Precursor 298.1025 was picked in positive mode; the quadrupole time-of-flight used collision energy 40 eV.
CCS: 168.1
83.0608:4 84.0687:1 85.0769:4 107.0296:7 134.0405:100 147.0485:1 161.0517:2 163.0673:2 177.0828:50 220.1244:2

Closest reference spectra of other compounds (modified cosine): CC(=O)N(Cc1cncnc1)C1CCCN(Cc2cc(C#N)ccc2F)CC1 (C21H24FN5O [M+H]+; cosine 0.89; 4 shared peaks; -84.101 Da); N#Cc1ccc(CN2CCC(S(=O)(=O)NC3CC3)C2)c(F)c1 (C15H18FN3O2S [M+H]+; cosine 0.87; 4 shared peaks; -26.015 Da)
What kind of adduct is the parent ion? [M+H]+
Neutral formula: C13H16FN3O2S
Molecule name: 3-fluoro-4-[(4-methanesulfonylpiperazin-1-yl)methyl]benzonitrile
Write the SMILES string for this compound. CS(=O)(=O)N1CCN(Cc2ccc(C#N)cc2F)CC1
